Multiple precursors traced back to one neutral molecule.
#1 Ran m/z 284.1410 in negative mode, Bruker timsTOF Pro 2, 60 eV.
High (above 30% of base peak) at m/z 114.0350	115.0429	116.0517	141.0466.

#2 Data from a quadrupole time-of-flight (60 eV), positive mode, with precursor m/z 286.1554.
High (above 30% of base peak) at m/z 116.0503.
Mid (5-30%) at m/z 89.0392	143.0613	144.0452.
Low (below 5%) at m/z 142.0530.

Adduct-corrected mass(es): 285.1483 from 284.1410 as [M-H]-, 285.1481 from 286.1554 as [M+H]+.
{"formula": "C16H19N3O2", "fragments": "from the [M+H]+ precursor, 144.0452 C9H6NO+; 143.0613 C9H7N2+; 116.0503 C8H6N+", "smiles": "CC(C)C1C(=O)NCCN1C(=O)c1cccc2cc[nH]c12"}
